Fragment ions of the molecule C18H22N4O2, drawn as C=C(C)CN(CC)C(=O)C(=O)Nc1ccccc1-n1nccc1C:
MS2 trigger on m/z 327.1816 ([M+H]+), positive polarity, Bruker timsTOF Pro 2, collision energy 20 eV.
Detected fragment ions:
Intense [above 30% of base peak]: 200.083	327.182 | Moderate [5-30%]: 126.092	128.108	228.150	100.113	254.130 | Faint [below 5%]: 174.103	98.098	98.061
Collision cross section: 174.1
